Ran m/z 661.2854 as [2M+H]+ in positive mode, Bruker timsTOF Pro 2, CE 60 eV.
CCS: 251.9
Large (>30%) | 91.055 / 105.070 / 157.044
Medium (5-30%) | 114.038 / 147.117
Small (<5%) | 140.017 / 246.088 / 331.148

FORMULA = C18H22N2O2S
SMILES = CCC(C)C(C(=O)Nc1cc(C(N)=O)sc1C)c1ccccc1
